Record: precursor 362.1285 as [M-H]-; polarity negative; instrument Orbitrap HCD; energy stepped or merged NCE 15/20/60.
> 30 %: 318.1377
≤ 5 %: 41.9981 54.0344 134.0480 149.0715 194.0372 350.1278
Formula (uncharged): C18H22ClN3O3. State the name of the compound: 2-(4-chlorophenyl)-2-[2-(1,3,5-trimethyl-1H-pyrazol-4-yl)acetamido]butanoic acid. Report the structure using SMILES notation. CCC(NC(=O)Cc1c(C)nn(C)c1C)(C(=O)O)c1ccc(Cl)cc1.
